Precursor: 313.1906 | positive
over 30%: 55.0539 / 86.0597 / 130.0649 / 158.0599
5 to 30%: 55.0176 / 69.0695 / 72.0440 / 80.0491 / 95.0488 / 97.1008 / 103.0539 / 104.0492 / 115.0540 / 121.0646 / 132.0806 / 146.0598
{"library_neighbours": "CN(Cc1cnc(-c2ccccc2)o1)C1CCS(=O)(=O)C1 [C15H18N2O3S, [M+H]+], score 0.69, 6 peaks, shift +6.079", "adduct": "[M+H]+", "formula": "C19H24N2O2", "fragments": "158.0599 C10H8NO+; 130.0649 C9H8N+; 55.0539 C4H7+", "smiles": "O=C(CCc1conc1-c1ccccc1)NCC1CCCCC1", "name": "N-(CYCLOHEXYLMETHYL)-3-(3-PHENYL-1,2-OXAZOL-4-YL)PROPANAMIDE", "instrument": "Orbitrap ID-X", "collision_energy": "NCE 60"}
